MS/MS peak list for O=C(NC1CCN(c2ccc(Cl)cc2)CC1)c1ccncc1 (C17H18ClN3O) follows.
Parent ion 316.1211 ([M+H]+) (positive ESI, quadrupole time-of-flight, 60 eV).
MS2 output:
strong (>30%): 138.0113 [C7H5ClN+] 110.9999 [C6H4Cl+] 140.0267 [C7H7ClN+] 130.0662 [C9H8N+]
medium (5-30%): 105.0578 [C7H7N+] 106.0293 [C6H4NO+] 78.0342 [C5H4N+]
